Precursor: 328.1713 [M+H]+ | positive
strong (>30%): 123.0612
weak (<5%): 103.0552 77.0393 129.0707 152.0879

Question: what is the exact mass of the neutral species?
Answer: 327.1635
Question: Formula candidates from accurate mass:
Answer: C20H22FNO2 (+1.7 ppm), C15H23ClFN5 (+4.3 ppm), C13H27F2N3S2 (+7.9 ppm), C15H20F3N5 (-9.3 ppm); 33 CHNOPSFCl formulas within 10 ppm
Question: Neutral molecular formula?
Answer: C20H22FNO2
Question: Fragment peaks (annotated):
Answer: 123.0612 C8H8F+
Question: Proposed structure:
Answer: Cc1ccc(F)c(CN(C)C(=O)C2(O)CCc3ccccc3C2)c1
Question: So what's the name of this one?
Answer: N-[(2-fluoro-5-methylphenyl)methyl]-2-hydroxy-N-methyl-1,2,3,4-tetrahydronaphthalene-2-carboxamide
Question: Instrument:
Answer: Bruker timsTOF Pro 2
Question: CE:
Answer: 40 eV
Question: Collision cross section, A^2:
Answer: 177.0
